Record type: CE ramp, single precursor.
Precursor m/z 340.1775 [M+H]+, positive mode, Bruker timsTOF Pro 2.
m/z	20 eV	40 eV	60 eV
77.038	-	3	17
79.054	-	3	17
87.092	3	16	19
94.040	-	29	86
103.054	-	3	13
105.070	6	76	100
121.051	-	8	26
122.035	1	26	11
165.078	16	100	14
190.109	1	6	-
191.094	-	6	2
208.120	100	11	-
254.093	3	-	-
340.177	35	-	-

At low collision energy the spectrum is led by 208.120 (C9H14N5O+); at high energy, 105.070 (C8H9+) takes over.
FORMULA	C18H21N5O2
NAME	1-[4-(3-aminopyrazine-2-carbonyl)piperazin-1-yl]-2-(4-methylphenyl)ethan-1-one
SMILES	Cc1ccc(CC(=O)N2CCN(C(=O)c3nccnc3N)CC2)cc1
